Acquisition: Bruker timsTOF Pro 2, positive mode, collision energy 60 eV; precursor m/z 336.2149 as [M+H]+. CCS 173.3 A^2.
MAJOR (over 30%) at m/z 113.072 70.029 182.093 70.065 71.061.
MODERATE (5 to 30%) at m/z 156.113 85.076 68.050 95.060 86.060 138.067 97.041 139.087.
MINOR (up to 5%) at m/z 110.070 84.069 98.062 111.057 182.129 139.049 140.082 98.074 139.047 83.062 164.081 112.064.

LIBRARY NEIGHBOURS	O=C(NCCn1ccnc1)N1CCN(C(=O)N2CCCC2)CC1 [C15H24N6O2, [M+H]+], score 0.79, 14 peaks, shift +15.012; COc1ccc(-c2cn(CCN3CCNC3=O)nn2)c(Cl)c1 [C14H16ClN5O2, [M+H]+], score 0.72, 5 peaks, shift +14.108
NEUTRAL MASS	335.2070
CANDIDATE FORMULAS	C15H25N7O2 (+1.9 ppm), C17H31F2NOS (-5.4 ppm), C19H29NO4 (-6.1 ppm), C23H26FN (+8.0 ppm); 21 CHNOPSFCl formulas within 10 ppm
FORMULA	C15H25N7O2
PRECURSOR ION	C15H26N7O2+
SMILES	n1(CCNC(=O)N2CCN(C(=O)N3CCNCC3)CC2)ccnc1
NAME	N-[2-(1H-imidazol-1-yl)ethyl]-4-(piperazine-1-carbonyl)piperazine-1-carboxamide
